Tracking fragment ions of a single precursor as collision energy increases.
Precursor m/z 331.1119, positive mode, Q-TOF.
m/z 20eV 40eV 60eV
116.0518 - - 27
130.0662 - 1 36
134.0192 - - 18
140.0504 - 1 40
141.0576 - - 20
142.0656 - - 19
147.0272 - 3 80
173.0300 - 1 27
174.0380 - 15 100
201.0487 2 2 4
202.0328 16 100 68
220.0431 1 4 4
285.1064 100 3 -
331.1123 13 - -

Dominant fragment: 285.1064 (C16H17N2OS+) at low energy, 174.0380 (C10H8NS+) at high energy.
{"adduct": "[M+H]+", "fragments": "285.1064 C16H17N2OS+, 202.0328 C11H8NOS+, 174.0380 C10H8NS+, 173.0300 C10H7NS+", "formula": "C17H18N2O3S", "smiles": "Cc1ccccc1-c1nc(C(=O)NC2(C(=O)O)CCCC2)cs1"}
